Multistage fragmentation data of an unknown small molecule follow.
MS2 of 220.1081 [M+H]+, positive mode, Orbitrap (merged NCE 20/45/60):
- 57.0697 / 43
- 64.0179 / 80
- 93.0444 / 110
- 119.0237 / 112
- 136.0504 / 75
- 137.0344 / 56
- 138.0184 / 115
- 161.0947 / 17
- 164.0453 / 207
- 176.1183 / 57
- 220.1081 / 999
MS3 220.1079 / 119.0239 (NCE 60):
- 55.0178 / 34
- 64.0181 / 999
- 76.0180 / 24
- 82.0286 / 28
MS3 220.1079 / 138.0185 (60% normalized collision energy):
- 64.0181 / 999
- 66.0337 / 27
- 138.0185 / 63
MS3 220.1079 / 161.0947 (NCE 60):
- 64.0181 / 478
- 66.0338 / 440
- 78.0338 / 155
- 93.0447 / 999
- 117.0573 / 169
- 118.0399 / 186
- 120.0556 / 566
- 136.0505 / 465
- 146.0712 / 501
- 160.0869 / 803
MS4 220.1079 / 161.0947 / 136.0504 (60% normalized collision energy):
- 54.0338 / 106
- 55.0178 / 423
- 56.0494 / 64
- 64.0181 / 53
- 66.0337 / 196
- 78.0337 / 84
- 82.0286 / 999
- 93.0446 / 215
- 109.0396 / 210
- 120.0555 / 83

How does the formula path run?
C11H14N3O2+, minus C2H3O2 gives C9H11N3+
Formula	C11H13N3O2
Smiles	CC(C)(C)c1nnc2ccc(C(=O)O)cn12
